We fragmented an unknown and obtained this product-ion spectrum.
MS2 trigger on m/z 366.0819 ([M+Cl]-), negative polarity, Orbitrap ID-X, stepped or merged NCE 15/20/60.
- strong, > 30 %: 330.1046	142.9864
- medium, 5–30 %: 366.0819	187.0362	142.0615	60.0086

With [M+Cl]- as the ion type, we get M = 366.0819 - 34.9694 = 331.1125.
Mass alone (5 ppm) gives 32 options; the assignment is C12H21N5O2S2, error -3.5 ppm, RDBE 5.
Interpretation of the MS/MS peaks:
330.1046 C12H20N5O2S2-, loss of hydrogen chloride (ClH)
187.0362 C7H11N2S2-, loss of C5H10ClN3O2
142.9864 C5H5NS2-, loss of C7H16ClN4O2
142.0615 C5H8N3O2-, loss of C7H13ClN2S2
Fragmentation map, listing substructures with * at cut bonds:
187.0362 *SCc1csc(CN(C)C)n1
142.0615 *CCNC(=C[N+](=O)[O-])NC
On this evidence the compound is Axid Ar (C12H21N5O2S2), SMILES CNC(=C[N+](=O)[O-])NCCSCc1csc(CN(C)C)n1.
Assign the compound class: Azoles / Thiazoles
